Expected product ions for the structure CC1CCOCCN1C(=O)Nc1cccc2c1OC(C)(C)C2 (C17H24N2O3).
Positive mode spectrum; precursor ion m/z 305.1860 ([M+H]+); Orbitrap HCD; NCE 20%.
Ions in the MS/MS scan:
```text
116.1068 : 100 (C6H14NO+)
305.1863 : 10 (C17H25N2O3+)
88.0391 : 7 (C3H6NO2+)
142.0861 : 6 (C7H12NO2+)
```
